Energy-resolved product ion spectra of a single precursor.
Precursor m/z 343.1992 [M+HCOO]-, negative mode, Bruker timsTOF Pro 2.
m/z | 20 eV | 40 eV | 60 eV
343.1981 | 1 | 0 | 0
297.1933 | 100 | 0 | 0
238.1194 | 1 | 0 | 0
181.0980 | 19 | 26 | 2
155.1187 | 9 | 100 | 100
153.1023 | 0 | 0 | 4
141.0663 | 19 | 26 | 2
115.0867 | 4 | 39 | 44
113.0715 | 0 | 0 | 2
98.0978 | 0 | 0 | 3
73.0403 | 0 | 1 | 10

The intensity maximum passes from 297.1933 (C14H25N4O3-) at low energy to 155.1187 (C8H15N2O-) at high energy.
Which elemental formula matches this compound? C14H26N4O3. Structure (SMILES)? CC(C)NC(=O)CNC(=O)NCC(=O)NC1CCCCC1. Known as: 2-({[(cyclohexylcarbamoyl)methyl]carbamoyl}amino)-N-(propan-2-yl)acetamide.
